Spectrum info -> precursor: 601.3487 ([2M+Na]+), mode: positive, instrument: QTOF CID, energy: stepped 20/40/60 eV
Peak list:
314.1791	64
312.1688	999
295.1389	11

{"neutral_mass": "289.1790", "formula": "C16H23N3O2", "fragments": "312.1688 C16H23N3NaO2+"}
